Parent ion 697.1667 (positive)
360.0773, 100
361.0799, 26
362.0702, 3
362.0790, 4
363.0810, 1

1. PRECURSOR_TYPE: [2M+Na]+
2. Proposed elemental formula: C18H15N3O2S
3. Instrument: Bruker timsTOF Pro 2
4. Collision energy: 40 eV
5. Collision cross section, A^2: 275.2
